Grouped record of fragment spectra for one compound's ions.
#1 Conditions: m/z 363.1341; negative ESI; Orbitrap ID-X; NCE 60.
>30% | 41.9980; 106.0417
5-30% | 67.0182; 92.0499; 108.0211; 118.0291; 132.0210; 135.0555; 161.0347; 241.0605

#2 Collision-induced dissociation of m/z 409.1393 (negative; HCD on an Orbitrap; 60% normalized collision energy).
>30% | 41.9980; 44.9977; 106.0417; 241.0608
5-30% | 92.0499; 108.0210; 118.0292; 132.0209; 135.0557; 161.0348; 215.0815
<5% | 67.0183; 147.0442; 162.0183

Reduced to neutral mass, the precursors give 364.1414 from 363.1341 as [M-H]-, 364.1411 from 409.1393 as [M+HCOO]-.
Suggest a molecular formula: C21H20N2O4
Which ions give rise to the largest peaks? from the [M+HCOO]- precursor, 241.0608 C13H9N2O3-, 161.0348 C8H5N2O2-, 106.0417 C7H6O-, 92.0499 C6H6N-, 41.9980 CNO-
SMILES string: COc1ccc(CC(=O)Nc2cccc(C(=O)NCc3ccco3)c2)cc1
